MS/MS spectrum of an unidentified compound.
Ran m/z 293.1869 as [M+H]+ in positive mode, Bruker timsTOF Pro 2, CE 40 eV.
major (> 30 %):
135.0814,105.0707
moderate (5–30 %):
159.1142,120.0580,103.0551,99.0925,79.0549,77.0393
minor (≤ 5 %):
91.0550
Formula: C16H24N2O3
Smiles: c1ccc(C(C)N2CCN(CC(=O)OC)CC2)c(OC)c1
